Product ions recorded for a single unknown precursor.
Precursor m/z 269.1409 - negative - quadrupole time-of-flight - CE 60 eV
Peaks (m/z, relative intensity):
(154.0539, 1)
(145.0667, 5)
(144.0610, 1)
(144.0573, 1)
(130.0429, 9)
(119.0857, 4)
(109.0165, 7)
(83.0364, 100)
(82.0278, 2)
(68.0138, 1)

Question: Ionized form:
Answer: [M-H]-
Question: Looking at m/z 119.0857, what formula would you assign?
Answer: C9H11-
Question: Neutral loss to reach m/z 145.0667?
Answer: C5H8N4
Question: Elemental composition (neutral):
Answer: C15H18N4O
Question: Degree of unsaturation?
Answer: 9
Question: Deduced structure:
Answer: Cc1ccc(C)c(CC(=O)Nc2nncn2C2CC2)c1
Question: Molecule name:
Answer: N-(4-cyclopropyl-4H-1,2,4-triazol-3-yl)-2-(2,5-dimethylphenyl)acetamide
